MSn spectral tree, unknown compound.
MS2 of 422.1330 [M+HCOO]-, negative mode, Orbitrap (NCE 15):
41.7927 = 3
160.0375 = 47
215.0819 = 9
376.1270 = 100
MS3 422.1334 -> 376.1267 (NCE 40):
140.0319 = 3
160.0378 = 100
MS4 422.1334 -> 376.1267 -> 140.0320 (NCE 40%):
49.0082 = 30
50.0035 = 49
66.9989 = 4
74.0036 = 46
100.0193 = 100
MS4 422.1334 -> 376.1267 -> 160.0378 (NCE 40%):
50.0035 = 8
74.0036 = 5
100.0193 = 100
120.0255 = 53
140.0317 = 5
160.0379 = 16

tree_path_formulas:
C20H19F3N3O4- -(CH2O2)-> C19H17F3N3O2- -(C12H13FN2O2)-> C7H4F2N-
C20H19F3N3O4- -(CH2O2)-> C19H17F3N3O2- -(C12H12N2O2)-> C7H5F3N-
1. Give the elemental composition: C19H18F3N3O2
2. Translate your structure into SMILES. O=C(NCC1CC(=O)N(c2ccccc2)C1)Nc1ccccc1C(F)(F)F
